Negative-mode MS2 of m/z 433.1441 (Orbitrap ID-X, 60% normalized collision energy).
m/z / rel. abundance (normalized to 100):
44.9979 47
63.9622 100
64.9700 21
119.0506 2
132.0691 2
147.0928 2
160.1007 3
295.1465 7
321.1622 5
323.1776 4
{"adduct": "[M+HCOO]-", "formula": "C20H24N2O4S", "smiles": "COc1ccc(CCC(=O)Nc2ccc(N3CCCCS3(=O)=O)cc2)cc1"}
